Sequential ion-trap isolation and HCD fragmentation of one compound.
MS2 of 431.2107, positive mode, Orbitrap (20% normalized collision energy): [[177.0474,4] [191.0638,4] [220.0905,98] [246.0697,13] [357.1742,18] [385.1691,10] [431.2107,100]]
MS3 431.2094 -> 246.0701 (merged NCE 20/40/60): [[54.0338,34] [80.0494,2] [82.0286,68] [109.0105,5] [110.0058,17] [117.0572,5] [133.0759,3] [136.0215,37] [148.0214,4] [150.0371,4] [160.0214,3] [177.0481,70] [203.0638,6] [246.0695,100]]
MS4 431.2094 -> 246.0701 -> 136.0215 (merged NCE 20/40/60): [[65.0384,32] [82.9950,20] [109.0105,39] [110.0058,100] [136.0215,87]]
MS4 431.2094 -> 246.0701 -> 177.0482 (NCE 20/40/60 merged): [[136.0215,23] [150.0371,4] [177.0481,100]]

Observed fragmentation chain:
C22H31N4O3S+ -(C10H19NO2)-> C12H12N3OS+ -(C3H3NO)-> C9H9N2S+
Question: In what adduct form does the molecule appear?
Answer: [M+H]+
Question: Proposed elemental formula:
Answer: C22H30N4O3S
Question: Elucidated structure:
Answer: C(=O)(NCC1CCC(C(=O)OCC)CC1)N1CCCn2nc(-c3cccs3)cc2C1
